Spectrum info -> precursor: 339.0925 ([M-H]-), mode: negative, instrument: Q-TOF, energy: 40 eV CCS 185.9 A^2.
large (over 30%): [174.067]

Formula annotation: C17H16N4O2S
RDB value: 12
Structure, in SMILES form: c1(C(=O)Nc2nc(-c3ccc(OC)cc3)ns2)ccncc1CC
